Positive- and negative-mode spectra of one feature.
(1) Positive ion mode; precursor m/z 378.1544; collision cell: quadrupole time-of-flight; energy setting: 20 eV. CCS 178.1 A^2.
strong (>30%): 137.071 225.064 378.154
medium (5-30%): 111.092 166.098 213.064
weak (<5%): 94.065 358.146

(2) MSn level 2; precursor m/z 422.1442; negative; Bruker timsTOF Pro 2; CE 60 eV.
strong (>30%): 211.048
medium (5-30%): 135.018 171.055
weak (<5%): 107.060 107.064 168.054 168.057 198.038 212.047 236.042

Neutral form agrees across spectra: 377.1471 from 378.1544 as [M+H]+; 377.1460 from 422.1442 as [M+HCOO]-.
{"formula": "C18H18F3N5O", "fragments": "from the [M+H]+ precursor, 225.064 C11H8F3N2+; 213.064 C10H8F3N2+; 166.098 C8H12N3O+; 137.071 C7H9N2O+; 111.092 C6H11N2+", "smiles": "N#CC1CCN(C(=O)NCc2ccc(-n3ccc(C(F)(F)F)n3)cc2)CC1"}
